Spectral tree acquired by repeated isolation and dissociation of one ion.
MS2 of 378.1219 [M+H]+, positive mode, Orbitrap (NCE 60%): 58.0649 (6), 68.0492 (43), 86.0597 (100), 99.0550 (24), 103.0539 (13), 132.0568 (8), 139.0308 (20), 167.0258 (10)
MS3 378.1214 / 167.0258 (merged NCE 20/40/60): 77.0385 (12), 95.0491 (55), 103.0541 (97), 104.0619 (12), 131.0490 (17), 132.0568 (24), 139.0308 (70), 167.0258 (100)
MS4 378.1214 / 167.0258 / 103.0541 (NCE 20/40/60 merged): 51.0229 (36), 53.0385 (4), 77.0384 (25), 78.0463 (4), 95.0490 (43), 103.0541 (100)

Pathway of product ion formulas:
C18H21ClN3O4+, minus C9H13N3O3 gives C9H8ClO+, minus CHClO gives C8H7+
Determine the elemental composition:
C18H20ClN3O4
Structure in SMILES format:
C(C)c1nnc(C2CC(O)CN2C(=O)C2COc3ccc(Cl)cc3C2)o1
